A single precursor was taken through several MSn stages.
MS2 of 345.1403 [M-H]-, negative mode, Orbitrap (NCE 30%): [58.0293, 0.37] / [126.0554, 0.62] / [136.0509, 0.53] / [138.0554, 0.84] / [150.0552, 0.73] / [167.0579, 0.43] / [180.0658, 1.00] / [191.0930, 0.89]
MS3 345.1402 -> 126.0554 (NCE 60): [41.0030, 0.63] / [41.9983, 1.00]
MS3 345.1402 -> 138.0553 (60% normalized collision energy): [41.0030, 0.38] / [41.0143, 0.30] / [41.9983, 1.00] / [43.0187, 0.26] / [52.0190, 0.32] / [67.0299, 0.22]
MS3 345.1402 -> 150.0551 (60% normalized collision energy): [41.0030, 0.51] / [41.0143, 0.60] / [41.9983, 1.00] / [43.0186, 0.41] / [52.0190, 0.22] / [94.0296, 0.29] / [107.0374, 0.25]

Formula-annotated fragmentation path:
C13H21N4O7- -(C7H13N3O5)-> C6H8NO2-
C13H21N4O7- -(C6H13N3O5)-> C7H8NO2-
C13H21N4O7- -(C5H13N3O5)-> C8H8NO2-
Formula: C13H22N4O7
Smiles: COC(C(O)CO)C1OC(C(=O)O)=CC(N=C(N)N)C1NC(C)=O
Name: Laninamivir
